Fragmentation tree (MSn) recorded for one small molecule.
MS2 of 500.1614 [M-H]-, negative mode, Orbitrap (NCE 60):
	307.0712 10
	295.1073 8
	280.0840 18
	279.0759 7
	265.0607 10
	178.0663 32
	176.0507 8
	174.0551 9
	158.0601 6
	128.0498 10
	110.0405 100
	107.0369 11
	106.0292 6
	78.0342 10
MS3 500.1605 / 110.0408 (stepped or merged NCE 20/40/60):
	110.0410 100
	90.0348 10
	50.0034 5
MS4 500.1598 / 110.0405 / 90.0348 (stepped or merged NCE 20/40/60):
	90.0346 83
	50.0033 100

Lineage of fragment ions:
C28H23FN3O5-, minus C22H18N2O5 gives C6H5FN-, minus FH gives C6H4N-
{"formula": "C28H24FN3O5", "class": "Organooxygen compounds / Ethers", "smiles": "COc1cc2nccc(Oc3ccc(NC(=O)C4(C(=O)Nc5ccc(F)cc5)CC4)cc3)c2cc1OC", "name": "Cabozantinib"}
